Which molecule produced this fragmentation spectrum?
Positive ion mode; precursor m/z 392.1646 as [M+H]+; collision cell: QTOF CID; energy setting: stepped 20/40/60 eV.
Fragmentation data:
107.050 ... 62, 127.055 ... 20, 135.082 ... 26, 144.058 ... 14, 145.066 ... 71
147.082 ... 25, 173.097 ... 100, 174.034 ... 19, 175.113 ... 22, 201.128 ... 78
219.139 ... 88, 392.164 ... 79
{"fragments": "219.139 C14H19O2+; 201.128 C14H17O+; 175.113 C12H15O+; 173.097 C12H13O+; 147.082 C10H11O+; 145.066 C10H9O+; 135.082 C9H11O+; 107.050 C7H7O+", "formula": "C19H25N3O4S", "rdbe": "9", "groups": "aniline nitrogen; sulfonamide; benzene ring; pyridine", "smiles": "CCOc1ccc(C2(CNc3ncccc3S(N)(=O)=O)CCOCC2)cc1"}
